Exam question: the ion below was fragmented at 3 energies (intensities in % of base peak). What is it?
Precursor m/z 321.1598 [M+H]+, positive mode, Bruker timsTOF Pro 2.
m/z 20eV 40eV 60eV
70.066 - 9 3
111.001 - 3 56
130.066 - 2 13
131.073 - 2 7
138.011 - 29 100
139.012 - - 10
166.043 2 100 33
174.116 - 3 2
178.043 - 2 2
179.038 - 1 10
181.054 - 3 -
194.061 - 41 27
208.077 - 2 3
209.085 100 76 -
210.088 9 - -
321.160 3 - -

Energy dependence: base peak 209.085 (C11H14ClN2+) at low CE -> 138.011 (C7H5ClN+) at high CE.
Chemical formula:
C15H21ClN6
Q: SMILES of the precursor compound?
CCCn1nnnc1CN1CCN(c2cccc(Cl)c2)CC1
